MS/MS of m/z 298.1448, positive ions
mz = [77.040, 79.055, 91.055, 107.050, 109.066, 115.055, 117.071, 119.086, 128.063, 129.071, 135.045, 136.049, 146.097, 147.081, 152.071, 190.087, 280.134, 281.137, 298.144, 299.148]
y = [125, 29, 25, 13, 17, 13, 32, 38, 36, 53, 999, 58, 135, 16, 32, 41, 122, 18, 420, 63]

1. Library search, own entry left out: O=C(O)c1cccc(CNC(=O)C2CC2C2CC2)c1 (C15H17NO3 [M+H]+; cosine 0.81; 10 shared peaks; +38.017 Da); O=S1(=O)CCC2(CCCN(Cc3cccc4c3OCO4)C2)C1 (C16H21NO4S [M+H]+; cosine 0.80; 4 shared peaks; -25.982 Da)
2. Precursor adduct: [M+H]+
3. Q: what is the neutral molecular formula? C18H19NO3
4. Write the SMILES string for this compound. O=C(c1occ2c1CCC2)N1CCc2ccccc2C1CO
5. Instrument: Bruker timsTOF Pro 2
6. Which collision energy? stepped 20/40/60 eV
7. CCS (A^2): 169.7
